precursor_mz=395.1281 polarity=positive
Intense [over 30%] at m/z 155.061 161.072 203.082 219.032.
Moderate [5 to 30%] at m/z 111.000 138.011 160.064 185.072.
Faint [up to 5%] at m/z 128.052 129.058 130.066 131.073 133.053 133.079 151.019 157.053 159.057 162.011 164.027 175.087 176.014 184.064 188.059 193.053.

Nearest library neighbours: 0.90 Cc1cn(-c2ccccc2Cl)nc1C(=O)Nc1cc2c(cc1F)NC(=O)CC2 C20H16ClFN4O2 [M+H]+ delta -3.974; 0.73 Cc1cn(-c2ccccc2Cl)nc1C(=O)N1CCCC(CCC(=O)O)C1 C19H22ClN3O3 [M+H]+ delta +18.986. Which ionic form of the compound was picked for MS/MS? [M+H]+. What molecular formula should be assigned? C21H19ClN4O2. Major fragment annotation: 219.032 C11H8ClN2O+; 203.082 C11H11N2O2+; 185.072 C11H9N2O+; 162.011 C9H5ClN+; 161.072 C9H9N2O+; 155.061 C10H7N2+; 130.066 C9H8N+; 111.000 C6H4Cl+. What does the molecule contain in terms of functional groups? amide; lactam; benzene ring; pyrazole; aryl chloride. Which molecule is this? 1-(2-chlorophenyl)-4-methyl-N-(1-methyl-2-oxo-1,2,3,4-tetrahydroquinolin-6-yl)-1H-pyrazole-3-carboxamide. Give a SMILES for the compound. Cc1cn(-c2ccccc2Cl)nc1C(=O)Nc1ccc2c(c1)CCC(=O)N2C. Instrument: Bruker timsTOF Pro 2. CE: 60 eV. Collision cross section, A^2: 207.2.
